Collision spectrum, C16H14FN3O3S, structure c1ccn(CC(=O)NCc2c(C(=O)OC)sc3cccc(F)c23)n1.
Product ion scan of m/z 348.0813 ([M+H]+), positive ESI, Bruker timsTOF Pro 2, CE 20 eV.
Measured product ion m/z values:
193.0129	3	C10H6FOS+
223.0234	100	C11H8FO2S+
248.0188	7	C12H7FNO2S+
316.0562	6	C15H11FN3O2S+
348.0830	10	C16H15FN3O3S+
Ion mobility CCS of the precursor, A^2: 177.7
